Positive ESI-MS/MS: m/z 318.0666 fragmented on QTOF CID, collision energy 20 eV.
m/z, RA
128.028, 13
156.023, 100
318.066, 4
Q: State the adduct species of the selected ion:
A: [M+H]+
Q: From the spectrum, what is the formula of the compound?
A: C13H11N5O3S
Q: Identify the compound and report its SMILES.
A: Cn1cnnc1SCc1nc(-c2ccc3c(c2)OCO3)no1
